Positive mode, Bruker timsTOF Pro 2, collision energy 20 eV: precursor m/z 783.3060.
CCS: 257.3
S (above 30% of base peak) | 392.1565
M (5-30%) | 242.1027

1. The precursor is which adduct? [2M+H]+
2. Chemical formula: C17H21N5O6
3. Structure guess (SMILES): COC(=O)C1CC(O)CN(C(=O)CCC(=O)Nc2ccc3[nH]c(=O)[nH]c3n2)C1
